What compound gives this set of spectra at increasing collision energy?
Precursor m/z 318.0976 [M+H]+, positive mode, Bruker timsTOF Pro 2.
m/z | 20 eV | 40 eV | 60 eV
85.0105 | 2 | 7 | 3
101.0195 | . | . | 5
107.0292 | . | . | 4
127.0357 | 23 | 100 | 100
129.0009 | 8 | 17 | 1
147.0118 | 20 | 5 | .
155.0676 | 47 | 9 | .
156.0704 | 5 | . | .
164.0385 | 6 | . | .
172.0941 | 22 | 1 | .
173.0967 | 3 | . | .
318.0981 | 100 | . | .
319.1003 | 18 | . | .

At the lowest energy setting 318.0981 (C14H18F2NO3S+) is the base peak; at the highest, 127.0357 (C7H5F2+) is.
fragments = 172.0941 C9H12F2N+, 155.0676 C9H9F2+, 147.0118 C5H7O3S+, 129.0009 C5H5O2S+, 127.0357 C7H5F2+
formula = C14H17F2NO3S
smiles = CC(CNC(=O)C1CCS(=O)(=O)C1)c1ccc(F)cc1F
